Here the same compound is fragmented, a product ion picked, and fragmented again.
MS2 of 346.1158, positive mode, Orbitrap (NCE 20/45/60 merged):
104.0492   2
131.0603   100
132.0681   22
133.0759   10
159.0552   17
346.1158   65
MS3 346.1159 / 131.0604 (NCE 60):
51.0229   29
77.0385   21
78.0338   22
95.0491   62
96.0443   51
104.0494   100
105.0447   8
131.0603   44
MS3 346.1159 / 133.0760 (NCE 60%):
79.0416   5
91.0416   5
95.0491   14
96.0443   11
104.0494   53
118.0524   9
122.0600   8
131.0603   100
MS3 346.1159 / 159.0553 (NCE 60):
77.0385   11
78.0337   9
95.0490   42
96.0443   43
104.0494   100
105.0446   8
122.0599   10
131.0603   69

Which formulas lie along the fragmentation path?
C18H15F3N3O+, minus C10H8F3NO gives C8H7N2+
C18H15F3N3O+, minus C10H6F3NO gives C8H9N2+
C18H15F3N3O+, minus C9H8F3N gives C9H7N2O+
Question: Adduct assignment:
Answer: [M+H]+
Question: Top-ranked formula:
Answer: C18H14F3N3O
Question: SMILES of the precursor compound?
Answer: C1CN(C(=O)Cc2c[nH]c3ncccc23)c2cccc(C(F)(F)F)c21
